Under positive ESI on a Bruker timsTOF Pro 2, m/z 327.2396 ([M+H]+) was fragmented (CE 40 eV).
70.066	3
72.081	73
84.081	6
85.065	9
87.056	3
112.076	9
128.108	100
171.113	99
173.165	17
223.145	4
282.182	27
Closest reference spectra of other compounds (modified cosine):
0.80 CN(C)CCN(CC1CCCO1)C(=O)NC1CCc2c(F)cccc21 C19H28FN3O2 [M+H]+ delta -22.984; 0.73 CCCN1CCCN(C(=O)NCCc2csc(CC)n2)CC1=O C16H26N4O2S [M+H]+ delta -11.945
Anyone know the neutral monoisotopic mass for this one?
326.2318
Which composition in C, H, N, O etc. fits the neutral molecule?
C16H30N4O3
Ion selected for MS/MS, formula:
C16H31N4O3+
Key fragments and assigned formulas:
171.113 C8H15N2O2+, 128.108 C7H14NO+, 72.081 C4H10N+
Enter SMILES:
CC1NC(=O)CCC1NC(=O)N(CCN(C)C)CC1CCCO1
